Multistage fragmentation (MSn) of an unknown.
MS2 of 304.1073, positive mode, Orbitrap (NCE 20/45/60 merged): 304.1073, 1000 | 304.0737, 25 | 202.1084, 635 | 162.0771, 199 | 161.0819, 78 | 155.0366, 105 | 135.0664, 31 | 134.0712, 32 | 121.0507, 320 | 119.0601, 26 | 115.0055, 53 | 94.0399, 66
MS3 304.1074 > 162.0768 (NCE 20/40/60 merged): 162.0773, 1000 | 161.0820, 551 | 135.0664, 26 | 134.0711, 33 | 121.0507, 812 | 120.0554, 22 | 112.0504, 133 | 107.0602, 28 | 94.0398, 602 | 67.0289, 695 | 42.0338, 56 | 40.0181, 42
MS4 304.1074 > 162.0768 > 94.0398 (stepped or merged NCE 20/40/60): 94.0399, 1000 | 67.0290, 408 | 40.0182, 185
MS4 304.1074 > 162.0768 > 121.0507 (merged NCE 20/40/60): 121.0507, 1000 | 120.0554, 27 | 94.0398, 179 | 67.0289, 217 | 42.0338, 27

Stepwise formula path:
C13H15ClN7+ -(C6H7ClN2)-> C7H8N5+ -(C2H3N)-> C5H5N4+
adduct: [M+H]+
formula: C13H14ClN7
smiles: Cc1nnc2c(N3CC(Cn4cc(Cl)cn4)C3)nccn12
